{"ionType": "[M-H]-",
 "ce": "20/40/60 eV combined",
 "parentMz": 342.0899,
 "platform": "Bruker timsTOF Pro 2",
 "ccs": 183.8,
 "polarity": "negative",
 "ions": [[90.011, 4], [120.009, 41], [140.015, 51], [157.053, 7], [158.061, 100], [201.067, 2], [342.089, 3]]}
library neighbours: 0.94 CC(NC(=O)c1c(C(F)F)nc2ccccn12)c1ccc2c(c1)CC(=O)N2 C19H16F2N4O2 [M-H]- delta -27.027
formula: C17H14FN3O4
groups: amide, lactam, nitro, benzene ring, aryl fluoride
smiles: CC(NC(=O)c1ccc([N+](=O)[O-])cc1F)c1ccc2c(c1)CC(=O)N2
